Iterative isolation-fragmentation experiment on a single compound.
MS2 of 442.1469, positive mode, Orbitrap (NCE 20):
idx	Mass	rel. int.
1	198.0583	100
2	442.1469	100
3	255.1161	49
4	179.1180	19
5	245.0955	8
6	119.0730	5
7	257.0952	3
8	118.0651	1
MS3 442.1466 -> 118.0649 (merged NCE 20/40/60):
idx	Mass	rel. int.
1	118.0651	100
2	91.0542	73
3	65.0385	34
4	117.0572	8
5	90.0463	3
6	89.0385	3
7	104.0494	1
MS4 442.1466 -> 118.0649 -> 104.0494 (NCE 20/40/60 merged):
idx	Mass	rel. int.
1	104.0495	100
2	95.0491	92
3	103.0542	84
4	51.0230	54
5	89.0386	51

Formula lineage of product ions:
C19H28N3O5S2+ -(C11H20N2O5S2)-> C8H8N+ -(CH2)-> C7H6N+
Which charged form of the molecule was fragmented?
[M+H]+
Proposed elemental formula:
C19H27N3O5S2
Is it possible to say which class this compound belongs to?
Sulfanilides
Structure, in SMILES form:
CN(CCOc1ccc(NS(C)(=O)=O)cc1)CCc1ccc(NS(C)(=O)=O)cc1
Compound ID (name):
Dofetilide
